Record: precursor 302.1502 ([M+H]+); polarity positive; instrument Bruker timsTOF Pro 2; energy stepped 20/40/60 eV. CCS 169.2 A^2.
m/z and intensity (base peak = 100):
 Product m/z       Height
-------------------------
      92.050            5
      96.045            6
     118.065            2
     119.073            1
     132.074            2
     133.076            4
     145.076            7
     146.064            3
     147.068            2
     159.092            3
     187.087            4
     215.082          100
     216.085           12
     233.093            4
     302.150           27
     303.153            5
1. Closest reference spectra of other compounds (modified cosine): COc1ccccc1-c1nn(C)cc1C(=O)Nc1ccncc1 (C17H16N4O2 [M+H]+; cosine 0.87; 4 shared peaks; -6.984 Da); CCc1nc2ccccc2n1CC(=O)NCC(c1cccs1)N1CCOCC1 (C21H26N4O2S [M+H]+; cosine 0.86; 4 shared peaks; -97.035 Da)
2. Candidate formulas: C16H19N3O3 (+0.9 ppm), C11H22F3N3OS (-2.1 ppm), C11H20ClN7O (+3.8 ppm), C9H24FN5OS2 (+7.6 ppm), C10H24ClN3O5 (+8.2 ppm); 31 CHNOPSFCl formulas within 10 ppm
3. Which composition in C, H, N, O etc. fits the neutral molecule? C16H19N3O3
4. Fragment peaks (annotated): 233.093 C12H13N2O3+; 215.082 C12H11N2O2+; 187.087 C11H11N2O+; 159.092 C10H11N2+; 145.076 C9H9N2+; 133.076 C8H9N2+; 96.045 C5H6NO+; 92.050 C6H6N+
5. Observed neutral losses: C4H9NO (morpholine) to 215.082
6. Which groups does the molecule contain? amide, nitrile, benzene ring, morpholine
7. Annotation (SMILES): O1CCN(C(=O)c2cccc(NC(=O)CCCC#N)c2)CC1
